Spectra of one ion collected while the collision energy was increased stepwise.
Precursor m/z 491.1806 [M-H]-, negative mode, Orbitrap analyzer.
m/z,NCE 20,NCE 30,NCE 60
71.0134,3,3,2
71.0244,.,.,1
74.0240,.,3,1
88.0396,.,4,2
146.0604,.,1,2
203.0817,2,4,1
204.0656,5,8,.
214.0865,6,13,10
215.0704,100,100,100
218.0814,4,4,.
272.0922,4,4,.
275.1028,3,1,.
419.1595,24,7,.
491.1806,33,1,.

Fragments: 419.1595 C24H23N2O5-; 215.0704 C13H11O3-; 214.0865 C13H12NO2-
Formula: C27H28N2O7
Name: EiM07-17364
Smiles: N(CCC(=O)O)C(=O)C(Cc1ccccc1)NC(=O)COc1ccc2c3c(c(=O)oc2c1C)CCC3
